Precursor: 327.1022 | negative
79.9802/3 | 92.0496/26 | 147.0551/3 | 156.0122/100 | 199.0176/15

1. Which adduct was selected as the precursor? [M-H]-
2. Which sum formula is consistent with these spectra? C14H20N2O5S
3. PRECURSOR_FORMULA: C14H19N2O5S-
4. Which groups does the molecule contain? carboxylic acid, amide, sulfonamide, benzene ring
5. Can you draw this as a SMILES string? CC(C)CC(CNC(=O)c1ccc(S(N)(=O)=O)cc1)C(=O)O
6. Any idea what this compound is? 4-methyl-2-{[(4-sulfamoylphenyl)formamido]methyl}pentanoic acid
7. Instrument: Bruker timsTOF Pro 2
8. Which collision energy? 40 eV
9. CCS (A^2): 196.1
